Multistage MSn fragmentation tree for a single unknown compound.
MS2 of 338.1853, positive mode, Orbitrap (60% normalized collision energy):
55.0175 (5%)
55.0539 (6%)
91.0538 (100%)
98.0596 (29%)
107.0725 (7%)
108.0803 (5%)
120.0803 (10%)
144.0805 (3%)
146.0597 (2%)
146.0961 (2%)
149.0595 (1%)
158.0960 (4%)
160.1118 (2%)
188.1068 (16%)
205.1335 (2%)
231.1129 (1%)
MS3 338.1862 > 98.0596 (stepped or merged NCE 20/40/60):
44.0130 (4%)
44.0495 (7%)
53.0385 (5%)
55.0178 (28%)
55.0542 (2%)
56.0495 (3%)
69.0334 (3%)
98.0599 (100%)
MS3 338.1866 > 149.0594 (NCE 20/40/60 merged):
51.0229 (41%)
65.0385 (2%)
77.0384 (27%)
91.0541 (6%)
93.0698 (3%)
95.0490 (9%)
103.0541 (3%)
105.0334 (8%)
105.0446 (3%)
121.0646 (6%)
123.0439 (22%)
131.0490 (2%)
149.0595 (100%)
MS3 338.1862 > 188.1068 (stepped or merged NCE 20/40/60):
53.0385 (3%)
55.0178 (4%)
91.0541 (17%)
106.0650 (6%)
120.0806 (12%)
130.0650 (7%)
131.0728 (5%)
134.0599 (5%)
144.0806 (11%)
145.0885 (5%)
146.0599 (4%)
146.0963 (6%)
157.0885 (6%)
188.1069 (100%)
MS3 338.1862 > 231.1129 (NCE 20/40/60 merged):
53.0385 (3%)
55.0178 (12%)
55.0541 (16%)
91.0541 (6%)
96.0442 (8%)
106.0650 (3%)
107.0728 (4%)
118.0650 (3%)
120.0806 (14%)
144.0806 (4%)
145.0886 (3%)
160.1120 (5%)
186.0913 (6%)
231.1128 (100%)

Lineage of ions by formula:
C20H24N3O2+ -(C15H16N2O)-> C5H8NO+
C20H24N3O2+ -(C8H10N2O)-> C12H14NO+
C20H24N3O2+ -(C7H9N)-> C13H15N2O2+
Ion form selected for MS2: [M+H]+. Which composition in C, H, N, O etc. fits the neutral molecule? C20H23N3O2. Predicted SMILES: Cc1ccc(N2CC(CNC(=O)NCc3ccccc3)CC2=O)cc1.
